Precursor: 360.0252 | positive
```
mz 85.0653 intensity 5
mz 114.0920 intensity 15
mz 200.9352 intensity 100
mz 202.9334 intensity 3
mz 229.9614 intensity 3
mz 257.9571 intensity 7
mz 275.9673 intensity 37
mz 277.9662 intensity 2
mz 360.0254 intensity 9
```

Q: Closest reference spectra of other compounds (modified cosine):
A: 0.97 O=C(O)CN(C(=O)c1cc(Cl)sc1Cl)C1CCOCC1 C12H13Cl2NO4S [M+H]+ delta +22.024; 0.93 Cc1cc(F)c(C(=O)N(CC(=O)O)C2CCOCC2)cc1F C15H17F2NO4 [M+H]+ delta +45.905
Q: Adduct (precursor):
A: [M+H]+
Q: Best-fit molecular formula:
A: C14H15BrFNO4
Q: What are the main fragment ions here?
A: 275.9673 C9H8BrFNO3+, 200.9352 C7H3BrFO+, 114.0920 C6H12NO+
Q: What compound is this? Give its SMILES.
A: O=C(O)CN(C(=O)c1ccc(Br)c(F)c1)C1CCOCC1
Q: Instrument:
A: Bruker timsTOF Pro 2
Q: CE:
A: 20 eV
Q: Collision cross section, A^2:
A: 170.3
